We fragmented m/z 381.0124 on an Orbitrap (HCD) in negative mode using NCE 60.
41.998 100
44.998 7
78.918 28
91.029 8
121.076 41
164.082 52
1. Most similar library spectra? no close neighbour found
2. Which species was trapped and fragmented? [M+Cl]-
3. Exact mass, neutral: 346.0429
4. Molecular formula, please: C15H15BrN4O
5. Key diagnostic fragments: 41.998 = cyanate
6. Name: N'-(4-bromobenzylidene)-4,5,6,7-tetrahydro-1H-indazole-3-carbohydrazide
7. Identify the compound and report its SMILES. O=C(NN=Cc1ccc(Br)cc1)c1n[nH]c2c1CCCC2
